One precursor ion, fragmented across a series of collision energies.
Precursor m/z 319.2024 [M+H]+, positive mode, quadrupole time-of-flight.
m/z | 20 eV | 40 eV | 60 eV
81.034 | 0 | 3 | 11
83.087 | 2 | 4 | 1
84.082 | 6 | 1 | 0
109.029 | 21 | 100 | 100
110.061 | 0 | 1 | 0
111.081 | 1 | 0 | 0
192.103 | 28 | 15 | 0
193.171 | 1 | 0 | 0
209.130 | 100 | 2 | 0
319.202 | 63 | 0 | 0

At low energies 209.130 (C11H17N2O2+) dominates the spectrum; 109.029 (C6H5O2+) does so at high energies.
- Which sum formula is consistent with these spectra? C18H26N2O3
- What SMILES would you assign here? C1CN(C(=O)c2coc(C)c2)CCC1NC(=O)CC1CCCC1
